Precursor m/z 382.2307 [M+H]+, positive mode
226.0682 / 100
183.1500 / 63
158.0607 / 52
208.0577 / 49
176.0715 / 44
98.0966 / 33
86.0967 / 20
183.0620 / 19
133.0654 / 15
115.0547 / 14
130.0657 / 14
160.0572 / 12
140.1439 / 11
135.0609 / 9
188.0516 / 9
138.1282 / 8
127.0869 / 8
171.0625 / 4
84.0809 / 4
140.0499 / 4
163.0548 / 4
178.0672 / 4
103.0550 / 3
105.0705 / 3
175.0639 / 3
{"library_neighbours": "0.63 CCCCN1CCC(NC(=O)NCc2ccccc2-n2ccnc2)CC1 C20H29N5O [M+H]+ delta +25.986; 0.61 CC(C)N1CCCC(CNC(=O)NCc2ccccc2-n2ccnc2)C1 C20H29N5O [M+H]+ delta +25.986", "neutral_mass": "381.2228", "formula": "C20H29F2N3O2", "fragments": "226.0682 C11H10F2NO2+, 208.0577 C11H8F2NO+, 183.1500 C10H19N2O+, 176.0715 C10H10NO2+, 98.0966 C6H12N+", "rdbe": "7", "name": "7-(difluoromethoxy)-N-[2-methyl-3-(piperidin-1-yl)propyl]-1,2,3,4-tetrahydroisoquinoline-2-carboxamide", "smiles": "CC(CNC(=O)N1CCc2ccc(OC(F)F)cc2C1)CN1CCCCC1", "instrument": "Bruker timsTOF Pro 2", "collision_energy": "60 eV", "ccs": "189.6"}
